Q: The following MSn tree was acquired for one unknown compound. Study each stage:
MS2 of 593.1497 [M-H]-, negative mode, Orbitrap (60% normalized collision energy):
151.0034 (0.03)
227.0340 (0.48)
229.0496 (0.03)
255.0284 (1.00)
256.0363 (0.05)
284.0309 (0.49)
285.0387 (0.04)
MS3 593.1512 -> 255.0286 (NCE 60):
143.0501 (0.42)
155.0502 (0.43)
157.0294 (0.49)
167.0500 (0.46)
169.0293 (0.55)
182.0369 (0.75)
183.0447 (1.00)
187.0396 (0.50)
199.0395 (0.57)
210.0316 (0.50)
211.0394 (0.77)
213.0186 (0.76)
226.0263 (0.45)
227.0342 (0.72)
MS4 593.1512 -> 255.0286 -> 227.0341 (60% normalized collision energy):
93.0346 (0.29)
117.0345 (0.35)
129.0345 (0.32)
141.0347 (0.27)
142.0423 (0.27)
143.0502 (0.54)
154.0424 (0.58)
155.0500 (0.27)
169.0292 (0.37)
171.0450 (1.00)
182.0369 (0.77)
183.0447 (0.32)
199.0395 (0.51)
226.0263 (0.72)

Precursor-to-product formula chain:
C27H29O15- -(C13H22O10)-> C14H7O5- -(CO)-> C13H7O4-
formula: C27H30O15
class: Flavonoid glycosides
np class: Shikimates and Phenylpropanoids; Flavonoids; Flavonols
smiles: CC1OC(OC2C(Oc3cc(O)c4c(=O)c(O)c(-c5ccc(O)cc5)oc4c3)OC(CO)C(O)C2O)C(O)C(O)C1O
name: kaempferol-7-O-hexosyl(1-2)deoxyhexoside
reported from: Camellia sinensis
